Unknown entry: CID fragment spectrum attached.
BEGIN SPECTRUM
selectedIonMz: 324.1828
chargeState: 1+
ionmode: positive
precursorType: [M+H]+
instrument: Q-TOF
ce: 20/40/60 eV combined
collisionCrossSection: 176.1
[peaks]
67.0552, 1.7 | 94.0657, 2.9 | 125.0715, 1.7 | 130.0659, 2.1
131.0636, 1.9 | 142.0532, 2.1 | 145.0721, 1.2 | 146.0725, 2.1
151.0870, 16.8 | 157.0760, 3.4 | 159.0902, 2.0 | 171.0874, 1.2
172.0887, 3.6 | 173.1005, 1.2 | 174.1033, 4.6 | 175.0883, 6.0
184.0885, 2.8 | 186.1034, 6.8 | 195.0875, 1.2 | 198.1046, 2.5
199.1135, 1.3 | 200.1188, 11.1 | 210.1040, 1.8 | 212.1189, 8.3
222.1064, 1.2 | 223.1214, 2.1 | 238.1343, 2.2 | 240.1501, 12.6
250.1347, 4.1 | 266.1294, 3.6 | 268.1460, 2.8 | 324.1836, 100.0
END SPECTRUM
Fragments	266.1294 C16H16N3O+; 240.1501 C15H18N3+; 212.1189 C13H14N3+; 200.1188 C12H14N3+; 186.1034 C11H12N3+; 174.1033 C10H12N3+; 172.0887 C10H10N3+; 151.0870 C8H11N2O+
Formula	C18H21N5O
Smiles	Cc1noc(C2CCCN(c3nc4c(cc3C#N)CCCC4)C2)n1
